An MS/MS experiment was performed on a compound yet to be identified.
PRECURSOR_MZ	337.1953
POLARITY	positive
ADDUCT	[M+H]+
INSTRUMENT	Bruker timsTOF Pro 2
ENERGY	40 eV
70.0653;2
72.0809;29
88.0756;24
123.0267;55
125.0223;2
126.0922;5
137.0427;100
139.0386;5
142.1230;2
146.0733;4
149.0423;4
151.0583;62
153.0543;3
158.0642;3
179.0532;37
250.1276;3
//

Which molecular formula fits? C18H28N2O2S
Identify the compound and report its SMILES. Cc1ccc(SCCC(=O)NCC(C)(C)N2CCOCC2)cc1
Molecule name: N-[2-methyl-2-(morpholin-4-yl)propyl]-3-[(4-methylphenyl)sulfanyl]propanamide
